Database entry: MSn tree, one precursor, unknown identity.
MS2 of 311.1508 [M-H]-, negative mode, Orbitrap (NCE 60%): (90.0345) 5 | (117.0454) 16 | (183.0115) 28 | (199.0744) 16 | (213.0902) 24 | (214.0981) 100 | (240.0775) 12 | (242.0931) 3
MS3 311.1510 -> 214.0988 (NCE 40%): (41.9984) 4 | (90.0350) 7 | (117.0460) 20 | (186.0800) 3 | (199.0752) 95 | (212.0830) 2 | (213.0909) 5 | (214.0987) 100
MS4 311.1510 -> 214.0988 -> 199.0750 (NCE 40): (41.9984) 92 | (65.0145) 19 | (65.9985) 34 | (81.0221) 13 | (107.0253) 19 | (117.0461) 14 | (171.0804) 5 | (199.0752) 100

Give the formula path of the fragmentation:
C17H19N4O2- -(C5H7NO)-> C12H12N3O- -(CH3)-> C11H9N3O-
Molecular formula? C17H20N4O2. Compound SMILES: CCc1cc(=O)nc(-c2cccc(NC(=O)C3CCCN3)c2)[nH]1. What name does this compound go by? N-[3-(4-ethyl-6-oxo-1,6-dihydropyrimidin-2-yl)phenyl]pyrrolidine-2-carboxamide.
